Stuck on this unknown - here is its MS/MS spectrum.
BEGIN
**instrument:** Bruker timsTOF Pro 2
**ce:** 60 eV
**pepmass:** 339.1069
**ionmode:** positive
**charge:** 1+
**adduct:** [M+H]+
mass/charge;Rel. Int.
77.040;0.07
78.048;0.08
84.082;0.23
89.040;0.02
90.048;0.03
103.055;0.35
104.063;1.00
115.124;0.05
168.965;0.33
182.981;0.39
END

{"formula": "C16H23BrN2O", "smiles": "CNCC1CCN(C(=O)CC(C)c2ccccc2Br)C1"}
